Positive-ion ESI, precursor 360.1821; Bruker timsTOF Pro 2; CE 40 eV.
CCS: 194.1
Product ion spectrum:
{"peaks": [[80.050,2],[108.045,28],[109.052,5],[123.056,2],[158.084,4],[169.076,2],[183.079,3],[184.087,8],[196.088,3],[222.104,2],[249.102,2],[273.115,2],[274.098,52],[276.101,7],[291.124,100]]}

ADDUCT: [M+H]+
FORMULA: C21H21N5O
SMILES: Cc1c(C#N)c(NCc2cc(OC3CCNC3)ccn2)nc2ccccc12
